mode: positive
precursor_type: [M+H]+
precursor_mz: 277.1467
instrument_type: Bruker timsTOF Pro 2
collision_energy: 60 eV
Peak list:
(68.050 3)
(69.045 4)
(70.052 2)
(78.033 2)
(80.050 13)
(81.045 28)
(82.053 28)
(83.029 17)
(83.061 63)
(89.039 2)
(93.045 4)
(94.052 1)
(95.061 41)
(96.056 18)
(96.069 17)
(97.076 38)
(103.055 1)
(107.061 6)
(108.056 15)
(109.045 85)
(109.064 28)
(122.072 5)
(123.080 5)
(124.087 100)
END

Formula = C14H17FN4O
Smiles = CC(Nc1cnn(C)c1)C(=O)NCc1ccccc1F
Name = N-[(2-fluorophenyl)methyl]-2-[(1-methyl-1H-pyrazol-4-yl)amino]propanamide
